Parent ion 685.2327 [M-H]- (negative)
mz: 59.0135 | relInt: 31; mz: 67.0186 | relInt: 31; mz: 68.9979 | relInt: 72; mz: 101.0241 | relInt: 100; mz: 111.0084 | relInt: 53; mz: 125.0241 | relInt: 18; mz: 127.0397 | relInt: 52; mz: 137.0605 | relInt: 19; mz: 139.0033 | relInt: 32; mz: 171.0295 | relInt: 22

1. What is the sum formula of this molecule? C31H42O17
2. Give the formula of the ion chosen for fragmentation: C31H41O17-
3. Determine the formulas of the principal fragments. 171.0295 C7H7O5-; 139.0033 C6H3O4-; 127.0397 C6H7O3-; 111.0084 C5H3O3-; 101.0241 C4H5O3-; 68.9979 C3HO2-; 67.0186 C4H3O-; 59.0135 C2H3O2-
4. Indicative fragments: 59.0135 = acetate or sugar cross-ring ion
5. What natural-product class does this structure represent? Terpenoids; Monoterpenoids
6. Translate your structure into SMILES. CC=C1C(OC2OC(COC3OC(CO)C(O)C(O)C3O)C(O)C(O)C2O)OC=C(C(=O)OC)C1CC(=O)OCCc1ccc(O)cc1
7. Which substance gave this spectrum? Excelside b
8. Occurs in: Fraxinus excelsior, Fraxinus angustifolia
9. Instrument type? Orbitrap ID-X
10. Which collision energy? NCE 60%
